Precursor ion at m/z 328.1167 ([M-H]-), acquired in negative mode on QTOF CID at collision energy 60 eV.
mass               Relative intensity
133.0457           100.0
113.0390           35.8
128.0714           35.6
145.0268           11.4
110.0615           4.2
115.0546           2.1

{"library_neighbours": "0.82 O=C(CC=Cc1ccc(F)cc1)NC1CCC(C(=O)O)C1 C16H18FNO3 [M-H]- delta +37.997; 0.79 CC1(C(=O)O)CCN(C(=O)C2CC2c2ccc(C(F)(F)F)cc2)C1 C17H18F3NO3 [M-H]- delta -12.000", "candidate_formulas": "C16H18F3NO3 (+0.3 ppm), C22H16FNO (+7.2 ppm), C15H24NO3PS (+7.7 ppm), C19H23NS2 (-9.8 ppm); 50 CHNOPSFCl formulas within 10 ppm", "formula": "C16H18F3NO3", "fragments": "145.0268 C7H4F3-, 133.0457 C9H6F-, 128.0714 C6H10NO2-, 113.0390 C9H5-, 110.0615 C6H8NO-", "smiles": "O=C(CCc1ccccc1C(F)(F)F)NC1CCC(C(=O)O)C1"}
